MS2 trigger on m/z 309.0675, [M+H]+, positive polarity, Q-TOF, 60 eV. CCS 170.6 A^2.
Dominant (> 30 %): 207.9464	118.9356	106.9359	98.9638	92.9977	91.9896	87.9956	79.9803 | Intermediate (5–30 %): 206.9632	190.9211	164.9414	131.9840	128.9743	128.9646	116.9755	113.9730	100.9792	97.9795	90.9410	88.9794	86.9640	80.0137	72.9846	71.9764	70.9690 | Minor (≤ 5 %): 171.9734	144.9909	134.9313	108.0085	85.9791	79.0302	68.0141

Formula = C11H17ClN2O4S
Smiles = CCCCN(CC)C(=O)c1cc(S(N)(=O)=O)c(Cl)o1
